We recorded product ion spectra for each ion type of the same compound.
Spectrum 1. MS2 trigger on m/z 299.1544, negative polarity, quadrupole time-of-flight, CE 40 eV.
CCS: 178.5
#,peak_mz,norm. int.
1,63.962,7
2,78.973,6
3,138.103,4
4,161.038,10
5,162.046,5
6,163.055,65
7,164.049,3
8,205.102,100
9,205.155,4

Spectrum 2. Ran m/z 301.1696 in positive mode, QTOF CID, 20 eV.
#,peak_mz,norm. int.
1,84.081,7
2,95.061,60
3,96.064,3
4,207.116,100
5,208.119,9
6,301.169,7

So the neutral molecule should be 300.1617 from 299.1544 as [M-H]-, 300.1623 from 301.1696 as [M+H]+.
Composition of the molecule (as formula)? C13H24N4O2S. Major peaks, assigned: from the [M-H]- precursor, 205.102 C8H17N2O2S-; 163.055 C5H11N2O2S-; 161.038 C5H9N2O2S-; 78.973 HNO2S-; 63.962 O2S-. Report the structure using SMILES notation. CCCS(=O)(=O)NC1CCN(Cc2c[nH]nc2C)CC1.
